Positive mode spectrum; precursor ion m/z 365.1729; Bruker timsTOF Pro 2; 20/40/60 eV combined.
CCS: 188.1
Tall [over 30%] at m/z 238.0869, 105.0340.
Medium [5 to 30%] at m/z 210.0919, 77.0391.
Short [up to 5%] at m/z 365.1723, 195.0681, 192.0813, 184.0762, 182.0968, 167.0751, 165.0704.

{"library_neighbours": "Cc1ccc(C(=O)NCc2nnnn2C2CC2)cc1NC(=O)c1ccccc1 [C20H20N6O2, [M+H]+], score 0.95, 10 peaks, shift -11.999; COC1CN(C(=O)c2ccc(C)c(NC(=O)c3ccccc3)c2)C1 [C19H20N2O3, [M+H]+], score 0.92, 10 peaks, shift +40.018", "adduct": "[M+H]+", "neutral_mass": "364.1648", "candidate_formulas": "C19H20N6O2 (+2.3 ppm), C19H28N2OS2 (+3.6 ppm), C23H24O4 (-5.0 ppm), C14H28F4N2S2 (+7.2 ppm); 75 CHNOPSFCl formulas within 10 ppm", "formula": "C19H20N6O2", "smiles": "Cc1ccc(C(=O)NC(C)c2nnnn2C)cc1NC(=O)c1ccccc1"}
